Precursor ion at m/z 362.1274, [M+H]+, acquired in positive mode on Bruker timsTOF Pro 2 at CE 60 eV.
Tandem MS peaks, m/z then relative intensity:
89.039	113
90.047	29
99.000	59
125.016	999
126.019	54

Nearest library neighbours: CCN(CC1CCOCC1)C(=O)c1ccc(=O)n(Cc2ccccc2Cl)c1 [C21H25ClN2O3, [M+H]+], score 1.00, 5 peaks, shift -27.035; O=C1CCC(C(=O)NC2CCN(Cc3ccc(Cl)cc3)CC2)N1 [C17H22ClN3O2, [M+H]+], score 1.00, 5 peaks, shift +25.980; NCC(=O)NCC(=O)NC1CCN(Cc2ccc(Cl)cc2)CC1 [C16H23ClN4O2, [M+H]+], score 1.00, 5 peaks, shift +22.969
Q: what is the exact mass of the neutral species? 361.1193
Provide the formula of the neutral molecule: C18H20ClN3O3
Top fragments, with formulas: 125.016 C7H6Cl+, 89.039 C7H5+
What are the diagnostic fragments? 125.016 = chlorobenzyl
What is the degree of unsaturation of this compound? 10
Best-matching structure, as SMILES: Cc1nn(Cc2ccc(Cl)cc2)c(C)c1C(=O)N1CCC(C(=O)O)C1
